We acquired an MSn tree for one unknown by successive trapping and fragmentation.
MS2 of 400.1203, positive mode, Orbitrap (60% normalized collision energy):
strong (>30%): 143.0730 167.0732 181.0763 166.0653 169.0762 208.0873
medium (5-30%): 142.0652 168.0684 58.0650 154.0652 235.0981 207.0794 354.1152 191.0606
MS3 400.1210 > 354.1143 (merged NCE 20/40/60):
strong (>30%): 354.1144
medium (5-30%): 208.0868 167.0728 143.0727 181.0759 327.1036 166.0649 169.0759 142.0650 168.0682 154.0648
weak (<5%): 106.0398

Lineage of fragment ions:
C22H15FN5O2+ -(CH2O2)-> C21H13FN5+
ADDUCT	[M+H]+
FORMULA	C22H14FN5O2
SMILES	O=C(O)c1ccc(-c2cnc3ncc(Cc4ccc5ncccc5c4)n3n2)cc1F
